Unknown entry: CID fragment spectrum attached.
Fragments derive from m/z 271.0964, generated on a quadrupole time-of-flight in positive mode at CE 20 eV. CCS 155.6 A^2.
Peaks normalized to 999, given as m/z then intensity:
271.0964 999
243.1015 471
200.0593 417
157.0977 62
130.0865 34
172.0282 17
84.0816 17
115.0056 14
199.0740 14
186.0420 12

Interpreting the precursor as [M+H]+ gives M = 271.0964 - 1.0073, i.e. 270.0891 Da.
Elemental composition C11H15ClN4O2 (+2.9 ppm, RDBE 6), picked from 32 formulas within 10 ppm.
The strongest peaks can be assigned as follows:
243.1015 C10H16ClN4O+, loss of carbon monoxide (CO)
200.0593 C8H11ClN3O+, loss of C3H5NO
157.0977 C7H13N2O2+, loss of C4H3ClN2
Putative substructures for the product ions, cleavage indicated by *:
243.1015 *NCCCN(C(=O)Cn1cc(Cl)cn1)C(*)C
157.0977 *C(=O)N1CCCNC(=O)C1C
Result: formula C11H15ClN4O2, SMILES CC1C(=O)NCCCN1C(=O)Cn1cc(Cl)cn1
